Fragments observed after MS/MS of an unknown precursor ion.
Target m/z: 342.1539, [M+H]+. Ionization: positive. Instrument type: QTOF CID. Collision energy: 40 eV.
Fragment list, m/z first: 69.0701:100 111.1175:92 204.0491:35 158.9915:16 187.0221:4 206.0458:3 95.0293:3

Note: [M+H]+ assumed; M = 342.1539 - 1.0073 = 341.1466 Da.
45 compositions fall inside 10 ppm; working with C17H24FNO3S (+1.6 ppm; RDBE 6).
Major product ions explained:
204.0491 C8H11FNO2S+, loss of C9H14O
187.0221 C8H8FO2S+, loss of C9H17NO
158.9915 C6H4FO2S+, loss of C11H21NO
111.1175 C8H15+, loss of C9H10FNO3S
69.0701 C5H9+, loss of C12H16FNO3S
Give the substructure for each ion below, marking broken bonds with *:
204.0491 *NCCS(=O)(=O)c1ccc(F)cc1
187.0221 *CCS(=O)(=O)c1ccc(F)cc1
158.9915 *S(=O)(=O)c1ccc(F)cc1
111.1175 *C1CCC(C)(C)CC1
All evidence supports C17H24FNO3S with the connectivity CC1(C)CCC(C(=O)NCCS(=O)(=O)c2ccc(F)cc2)CC1.
